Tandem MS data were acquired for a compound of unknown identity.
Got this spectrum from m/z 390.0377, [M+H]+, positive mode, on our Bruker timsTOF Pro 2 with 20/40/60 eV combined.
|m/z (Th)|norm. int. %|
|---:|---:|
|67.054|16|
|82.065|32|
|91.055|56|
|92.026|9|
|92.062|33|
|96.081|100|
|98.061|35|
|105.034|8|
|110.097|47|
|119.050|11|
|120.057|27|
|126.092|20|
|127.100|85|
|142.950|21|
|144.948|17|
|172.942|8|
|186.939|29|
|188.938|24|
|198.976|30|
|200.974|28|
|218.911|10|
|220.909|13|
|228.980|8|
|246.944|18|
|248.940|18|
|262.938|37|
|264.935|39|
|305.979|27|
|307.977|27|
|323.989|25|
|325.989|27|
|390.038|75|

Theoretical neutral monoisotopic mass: 389.0296
Any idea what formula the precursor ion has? C15H21BrNO4S+
Fragment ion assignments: 262.938 C8H8BrO3S+, 127.100 C7H13NO+, 110.097 C7H12N+, 98.061 C5H8NO+, 96.081 C6H10N+, 92.062 C7H8+, 91.055 C7H7+, 82.065 C5H8N+
m/z 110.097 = C7H12N+
The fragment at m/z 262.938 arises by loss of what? C7H13NO
Determine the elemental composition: C15H20BrNO4S
What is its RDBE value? 6
Functional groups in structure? sulfonamide; benzene ring; morpholine; aryl bromide
Report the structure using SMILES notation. CCOc1ccc(S(=O)(=O)N2CCOC3(CCC3)C2)cc1Br
